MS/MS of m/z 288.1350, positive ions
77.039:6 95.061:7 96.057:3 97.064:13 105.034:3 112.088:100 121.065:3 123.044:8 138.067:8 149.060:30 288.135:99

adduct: [M+H]+
formula: C15H17N3O3
precursor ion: C15H18N3O3+
fragments: 149.060 C9H9O2+; 138.067 C6H8N3O+; 123.044 C7H7O2+; 112.088 C5H10N3+; 95.061 C5H7N2+
diagnostic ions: 77.039 = phenyl
groups: amide, benzene ring, pyrazole
smiles: c1cc(CC(=O)Nc2cc(C)nn2C)cc2c1OCCO2
instrument: Bruker timsTOF Pro 2
collision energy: 20/40/60 eV combined
ccs: 171.1
